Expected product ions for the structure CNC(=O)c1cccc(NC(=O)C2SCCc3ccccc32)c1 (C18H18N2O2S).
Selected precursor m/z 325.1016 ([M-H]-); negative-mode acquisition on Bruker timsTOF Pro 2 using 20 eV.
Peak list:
118.0289  6% <C7H4NO->
149.0428  33% <C9H9S->
175.0512  100% <C9H7N2O2->
325.1027  21% <C18H17N2O2S->
